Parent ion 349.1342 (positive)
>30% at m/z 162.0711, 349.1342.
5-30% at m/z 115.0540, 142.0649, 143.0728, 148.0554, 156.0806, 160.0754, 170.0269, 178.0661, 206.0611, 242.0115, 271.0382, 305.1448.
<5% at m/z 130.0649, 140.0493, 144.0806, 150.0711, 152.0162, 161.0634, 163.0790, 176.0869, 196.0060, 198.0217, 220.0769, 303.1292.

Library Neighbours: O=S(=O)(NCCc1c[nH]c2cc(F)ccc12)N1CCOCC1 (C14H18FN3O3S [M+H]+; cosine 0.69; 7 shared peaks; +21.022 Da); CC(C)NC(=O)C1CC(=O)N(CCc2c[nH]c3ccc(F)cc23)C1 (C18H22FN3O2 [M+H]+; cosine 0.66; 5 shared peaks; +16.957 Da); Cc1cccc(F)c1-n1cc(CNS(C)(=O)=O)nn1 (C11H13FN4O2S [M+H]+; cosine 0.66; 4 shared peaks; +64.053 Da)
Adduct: [M+H]+
Neutral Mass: 348.1274
Formula: C21H17FN2O2
Fragments: 178.0661 C10H9FNO+, 162.0711 C10H9FN+, 148.0554 C9H7FN+
Class: Indoles and derivatives / Indolyl carboxylic acids and derivatives
Smiles: Cc1c(Cc2ccc3ccccc3n2)c2cc(F)ccc2n1CC(=O)O
Instrument: Orbitrap ID-X
Collision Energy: stepped or merged NCE 20/45/60
